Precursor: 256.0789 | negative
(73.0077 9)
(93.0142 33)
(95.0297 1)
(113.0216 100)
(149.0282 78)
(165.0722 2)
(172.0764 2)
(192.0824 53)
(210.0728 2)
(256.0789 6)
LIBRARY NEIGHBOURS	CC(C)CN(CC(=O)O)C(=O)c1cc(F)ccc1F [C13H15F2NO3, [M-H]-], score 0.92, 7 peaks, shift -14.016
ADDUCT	[M-H]-
NEUTRAL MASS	257.0863
CANDIDATE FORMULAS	C12H13F2NO3 (-0.7 ppm), C9H14F3NO4 (-5.1 ppm), C7H17ClFN5S (-6.0 ppm), C7H16FN3O4S (+6.3 ppm), C12H16FNO2S (-9.3 ppm); 19 CHNOPSFCl formulas within 10 ppm
FORMULA	C12H13F2NO3
NAME	2-[1-(2,3-difluorophenyl)-N-propylformamido]acetic acid
SMILES	CCCN(CC(=O)O)C(=O)c1cccc(F)c1F
INSTRUMENT	Bruker timsTOF Pro 2
COLLISION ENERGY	20/40/60 eV combined
